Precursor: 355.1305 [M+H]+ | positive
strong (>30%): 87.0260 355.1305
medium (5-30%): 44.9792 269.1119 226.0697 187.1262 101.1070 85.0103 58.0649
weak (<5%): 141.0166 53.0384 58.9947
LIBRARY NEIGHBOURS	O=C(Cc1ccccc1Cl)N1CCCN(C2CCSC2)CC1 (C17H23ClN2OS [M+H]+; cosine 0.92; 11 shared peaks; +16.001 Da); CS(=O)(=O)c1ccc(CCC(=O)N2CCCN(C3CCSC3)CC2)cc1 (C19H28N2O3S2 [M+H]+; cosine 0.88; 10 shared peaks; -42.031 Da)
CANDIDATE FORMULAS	C17H23FN2OS2 (-1.0 ppm), C10H23N6O4PS (-1.9 ppm), C19H19ClN4O (-4.3 ppm); 48 CHNOPSFCl formulas within 5 ppm
FORMULA	C17H23FN2OS2
PRECURSOR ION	C17H24FN2OS2+
FRAGMENTS	269.1119 C13H18FN2OS+; 226.0697 C11H13FNOS+; 187.1262 C9H19N2S+; 101.1070 C5H13N2+; 87.0260 C4H7S+; 85.0103 C4H5S+; 58.0649 C3H8N+; 44.9792 CHS+
SMILES	O=C(CSc1ccc(F)cc1)N1CCCN(C2CCSC2)CC1
INSTRUMENT	Orbitrap ID-X
COLLISION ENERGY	NCE 20/30/60 merged
